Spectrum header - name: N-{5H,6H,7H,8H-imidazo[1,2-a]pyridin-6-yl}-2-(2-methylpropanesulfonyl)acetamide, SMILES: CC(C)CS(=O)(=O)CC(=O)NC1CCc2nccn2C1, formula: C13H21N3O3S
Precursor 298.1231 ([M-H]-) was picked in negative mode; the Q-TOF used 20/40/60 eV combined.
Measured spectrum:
mzs = [78.9858,135.0489,298.1221,63.9629]
intensities = [1.00,0.98,0.24,0.23]
assignment = ["CH3O2S-","C5H11O2S-","C13H20N3O3S-","O2S-"]
Collision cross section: 171.2
